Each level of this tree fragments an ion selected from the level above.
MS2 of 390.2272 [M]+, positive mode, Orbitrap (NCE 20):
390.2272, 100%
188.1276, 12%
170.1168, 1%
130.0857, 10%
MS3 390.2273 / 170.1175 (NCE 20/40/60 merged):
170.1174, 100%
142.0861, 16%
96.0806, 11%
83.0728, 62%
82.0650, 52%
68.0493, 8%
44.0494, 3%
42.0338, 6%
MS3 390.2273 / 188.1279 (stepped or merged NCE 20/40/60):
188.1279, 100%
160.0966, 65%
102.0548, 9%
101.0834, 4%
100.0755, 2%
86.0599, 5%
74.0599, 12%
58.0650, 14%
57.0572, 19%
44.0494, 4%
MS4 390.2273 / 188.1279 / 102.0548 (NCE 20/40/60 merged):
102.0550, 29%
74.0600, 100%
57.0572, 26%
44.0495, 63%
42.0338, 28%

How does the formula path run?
C22H32NO5+, minus C13H16O3 gives C9H16NO2+
C22H32NO5+, minus C13H14O2 gives C9H18NO3+, minus C5H10O gives C4H8NO2+
FORMULA	C22H32NO5+
SMILES	C1(C(O)(C(=O)OC2CC[N+](C)(CC(=O)OCC)C2)c2ccccc2)CCCC1
NAME	Sofpironium
